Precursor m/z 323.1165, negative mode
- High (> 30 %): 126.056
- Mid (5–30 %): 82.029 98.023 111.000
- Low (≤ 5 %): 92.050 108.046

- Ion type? [M-H]-
- Formulas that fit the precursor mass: C16H21ClN2O3 (-0.9 ppm), C11H21ClF4N2O2 (+3.1 ppm), C14H20N4O3S (-5.7 ppm), C8H19F3N4O6 (-5.8 ppm); 48 CHNOPSFCl formulas within 10 ppm
- Provide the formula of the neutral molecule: C16H21ClN2O3
- Compound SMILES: CC(c1ccc(Cl)cc1)N(C)C(=O)CN1CCCC1C(=O)O
- Which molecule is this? (2R)-1-({[1-(4-chlorophenyl)ethyl](methyl)carbamoyl}methyl)pyrrolidine-2-carboxylic acid
- Which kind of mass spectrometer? Bruker timsTOF Pro 2
- Which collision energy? 60 eV
- Collision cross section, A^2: 177.1
